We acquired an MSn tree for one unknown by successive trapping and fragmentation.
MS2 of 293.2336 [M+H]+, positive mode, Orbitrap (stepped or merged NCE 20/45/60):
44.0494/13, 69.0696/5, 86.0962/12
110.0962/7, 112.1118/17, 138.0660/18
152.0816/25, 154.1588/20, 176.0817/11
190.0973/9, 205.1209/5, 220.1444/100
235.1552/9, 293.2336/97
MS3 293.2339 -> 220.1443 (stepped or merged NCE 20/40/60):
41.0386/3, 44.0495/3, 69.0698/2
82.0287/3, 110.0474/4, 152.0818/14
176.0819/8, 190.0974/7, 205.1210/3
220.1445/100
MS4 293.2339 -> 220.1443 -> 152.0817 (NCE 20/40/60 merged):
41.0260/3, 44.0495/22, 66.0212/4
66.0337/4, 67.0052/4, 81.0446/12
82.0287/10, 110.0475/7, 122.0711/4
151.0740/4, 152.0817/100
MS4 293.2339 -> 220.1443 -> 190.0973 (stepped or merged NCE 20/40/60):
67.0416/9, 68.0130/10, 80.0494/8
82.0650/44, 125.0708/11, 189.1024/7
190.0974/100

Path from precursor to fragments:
C16H29N4O+ -(C4H11N)-> C12H18N3O+ -(C5H8)-> C7H10N3O+
C16H29N4O+ -(C4H11N)-> C12H18N3O+ -(C2H6)-> C10H12N3O+
FORMULA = C16H28N4O
SMILES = COc1c(C)ncnc1N1CCC(CN(C)C(C)C)CC1
